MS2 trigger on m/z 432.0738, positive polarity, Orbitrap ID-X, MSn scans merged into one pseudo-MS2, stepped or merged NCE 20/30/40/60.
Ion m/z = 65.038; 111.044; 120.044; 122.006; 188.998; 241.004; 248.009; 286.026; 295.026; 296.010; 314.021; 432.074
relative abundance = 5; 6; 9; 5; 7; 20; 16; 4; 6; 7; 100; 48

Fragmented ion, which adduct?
[M+H]+
Write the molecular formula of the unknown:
C19H12F3N5O2S
What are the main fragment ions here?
296.010 C12H5F3N3OS+, 295.026 C12H6F3N4S+, 248.009 C11H4F2N3S+, 120.044 C7H6NO+, 65.038 C5H5+
Report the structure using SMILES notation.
c1csc(-c2cc(C(F)(F)F)n3nc(C(=O)NN=Cc4cccc(O)c4)cc3n2)c1
